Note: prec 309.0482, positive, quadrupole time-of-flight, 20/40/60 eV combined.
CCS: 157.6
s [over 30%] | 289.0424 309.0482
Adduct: [M+Na]+
Formula: C12H12F2N2O2S
Groups: thioether; benzene ring
Smiles: Cc1nnc(CSCc2cccc(OC(F)F)c2)o1
